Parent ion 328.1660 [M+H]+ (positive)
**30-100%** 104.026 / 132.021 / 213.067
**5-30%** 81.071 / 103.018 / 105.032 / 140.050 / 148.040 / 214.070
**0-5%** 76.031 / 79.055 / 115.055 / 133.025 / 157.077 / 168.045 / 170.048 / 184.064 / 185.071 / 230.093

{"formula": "C18H21N3O3", "fragments": "213.067 C12H9N2O2+; 185.071 C11H9N2O+; 184.064 C11H8N2O+; 168.045 C11H6NO+; 157.077 C10H9N2+; 103.018 C7H3O+; 81.071 C6H9+; 79.055 C6H7+", "smiles": "O=C(NCC1(CO)CCC1)c1ccc(-c2nc(C3CC3)no2)cc1", "instrument": "Bruker timsTOF Pro 2", "collision_energy": "40 eV", "ccs": "189.8"}
